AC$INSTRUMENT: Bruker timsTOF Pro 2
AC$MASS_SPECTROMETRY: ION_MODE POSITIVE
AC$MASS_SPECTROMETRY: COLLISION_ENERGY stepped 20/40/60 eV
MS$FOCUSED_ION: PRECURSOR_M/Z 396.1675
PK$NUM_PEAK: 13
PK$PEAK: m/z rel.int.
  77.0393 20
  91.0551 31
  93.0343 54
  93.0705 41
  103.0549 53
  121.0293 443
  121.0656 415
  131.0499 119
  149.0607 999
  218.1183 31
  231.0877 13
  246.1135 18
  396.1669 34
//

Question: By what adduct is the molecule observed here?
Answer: [M+H]+
Question: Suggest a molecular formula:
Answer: C20H21N5O4
Question: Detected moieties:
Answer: amide; benzene ring; pyrrolidine
Question: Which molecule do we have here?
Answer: 5-{5-[1-(2-ethoxybenzoyl)pyrrolidin-2-yl]-1,2,4-oxadiazol-3-yl}-1H-pyrrole-3-carboxamide
Question: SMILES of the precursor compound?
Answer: CCOc1ccccc1C(=O)N1CCCC1c1nc(-c2cc(C(N)=O)c[nH]2)no1
